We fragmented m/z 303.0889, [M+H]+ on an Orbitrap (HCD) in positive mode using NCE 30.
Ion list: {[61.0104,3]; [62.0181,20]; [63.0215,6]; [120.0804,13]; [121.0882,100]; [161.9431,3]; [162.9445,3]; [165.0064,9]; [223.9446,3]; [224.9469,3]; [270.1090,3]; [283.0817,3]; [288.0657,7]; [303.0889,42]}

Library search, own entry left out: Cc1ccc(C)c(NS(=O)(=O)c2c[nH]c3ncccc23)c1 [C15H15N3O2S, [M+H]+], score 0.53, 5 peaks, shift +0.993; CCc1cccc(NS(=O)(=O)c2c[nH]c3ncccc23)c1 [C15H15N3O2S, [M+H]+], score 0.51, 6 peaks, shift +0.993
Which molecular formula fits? C12H13F3N4S
Best-matching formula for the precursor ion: C12H14F3N4S+
Label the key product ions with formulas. 288.0657 C11H11F3N4S+; 283.0817 C12H13F2N4S+; 120.0804 C8H10N+
Give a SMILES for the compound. CN(C)c1cccc(-n2c(C(F)(F)F)nn(C)c2=S)c1
